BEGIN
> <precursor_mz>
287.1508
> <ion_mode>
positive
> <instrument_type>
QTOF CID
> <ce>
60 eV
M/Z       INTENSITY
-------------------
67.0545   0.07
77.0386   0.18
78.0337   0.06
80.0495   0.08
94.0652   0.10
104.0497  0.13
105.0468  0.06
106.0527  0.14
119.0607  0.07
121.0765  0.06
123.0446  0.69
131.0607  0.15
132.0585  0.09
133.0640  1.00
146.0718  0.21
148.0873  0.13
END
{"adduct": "[M+H]+", "neutral_mass": "286.1430", "candidate_formulas": "C15H18N4O2 (+1.9 ppm), C12H22ClF3N2 (+4.1 ppm), C12H22N4O2S (-9.9 ppm); 23 CHNOPSFCl formulas within 10 ppm", "formula": "C15H18N4O2", "smiles": "Cc1cc(C)c(C(=O)N2CCCC2c2ccc(N)nn2)o1"}
